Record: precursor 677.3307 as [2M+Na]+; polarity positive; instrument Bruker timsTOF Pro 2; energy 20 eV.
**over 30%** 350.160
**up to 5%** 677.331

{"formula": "C17H21N5O2", "fragments": "350.160 C17H21N5NaO2+"}
